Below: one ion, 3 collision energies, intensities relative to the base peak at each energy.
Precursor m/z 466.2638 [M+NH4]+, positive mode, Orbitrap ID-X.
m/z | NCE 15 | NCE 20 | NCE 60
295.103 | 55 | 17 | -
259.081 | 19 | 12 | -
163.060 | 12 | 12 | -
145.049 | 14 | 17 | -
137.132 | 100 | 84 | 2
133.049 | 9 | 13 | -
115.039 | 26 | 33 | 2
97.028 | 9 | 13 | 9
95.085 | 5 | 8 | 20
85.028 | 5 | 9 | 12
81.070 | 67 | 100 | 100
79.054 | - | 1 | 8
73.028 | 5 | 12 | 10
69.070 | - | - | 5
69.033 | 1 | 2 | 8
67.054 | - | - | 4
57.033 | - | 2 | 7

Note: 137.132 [C10H17+] is the top peak at low CE, replaced by 81.070 [C6H9+] once the energy is high.
1. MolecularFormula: C21H36O10
2. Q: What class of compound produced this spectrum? Fatty acyl glycosides
3. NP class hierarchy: Terpenoids / Monoterpenoids
4. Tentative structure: C=CC(C)(CCC=C(C)C)OC1OC(COC2OCC(O)C(O)C2O)C(O)C(O)C1O
5. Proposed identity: (R)-Linalyl beta-vicianoside
6. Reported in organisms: Vincetoxicum mongolicum
